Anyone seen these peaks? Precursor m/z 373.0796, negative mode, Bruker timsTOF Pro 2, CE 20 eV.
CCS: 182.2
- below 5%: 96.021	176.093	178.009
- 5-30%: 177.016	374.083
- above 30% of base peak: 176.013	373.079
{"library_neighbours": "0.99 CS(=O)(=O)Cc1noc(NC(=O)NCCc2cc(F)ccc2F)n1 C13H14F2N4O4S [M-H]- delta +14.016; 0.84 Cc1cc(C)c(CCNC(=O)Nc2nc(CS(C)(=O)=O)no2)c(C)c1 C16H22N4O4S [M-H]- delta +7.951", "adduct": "[M-H]-", "neutral_mass": "374.0860", "formula": "C14H16F2N4O4S", "smiles": "CC(CNC(=O)Nc1nc(CS(C)(=O)=O)no1)c1ccc(F)cc1F", "name": "1-[2-(2,4-difluorophenyl)propyl]-3-[3-(methanesulfonylmethyl)-1,2,4-oxadiazol-5-yl]urea"}
